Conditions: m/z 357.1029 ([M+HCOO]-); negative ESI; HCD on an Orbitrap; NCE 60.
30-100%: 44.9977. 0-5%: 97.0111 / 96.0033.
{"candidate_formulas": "C10H15F3N4O4 (+0.5 ppm), C16H16N4OS (+0.7 ppm), C14H21N2O2PS (-4.6 ppm); 24 CHNOPSFCl formulas within 5 ppm", "formula": "C16H16N4OS", "smiles": "Cn1cc(-c2cc(CNC(=O)Cc3cccs3)ccn2)cn1"}
